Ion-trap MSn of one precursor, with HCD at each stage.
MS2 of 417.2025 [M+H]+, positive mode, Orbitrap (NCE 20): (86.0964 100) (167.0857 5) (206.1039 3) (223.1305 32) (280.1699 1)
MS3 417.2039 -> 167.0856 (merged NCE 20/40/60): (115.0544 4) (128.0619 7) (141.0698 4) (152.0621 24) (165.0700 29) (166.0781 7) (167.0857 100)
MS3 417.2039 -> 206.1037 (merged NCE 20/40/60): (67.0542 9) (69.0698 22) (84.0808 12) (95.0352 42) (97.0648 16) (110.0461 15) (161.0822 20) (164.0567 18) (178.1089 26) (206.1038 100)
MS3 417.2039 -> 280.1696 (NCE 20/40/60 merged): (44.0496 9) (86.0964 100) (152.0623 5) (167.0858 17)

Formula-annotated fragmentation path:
C23H25N6O2+ -(C10H14N6O2)-> C13H11+
C23H25N6O2+ -(C14H13NO)-> C9H12N5O+
C23H25N6O2+ -(C4H3N5O)-> C19H22NO+
{"formula": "C23H24N6O2", "smiles": "CC(C)CC(NC(=O)Cc1ccc(-c2ccccc2)cc1)c1nc(-c2ncn[nH]2)no1"}
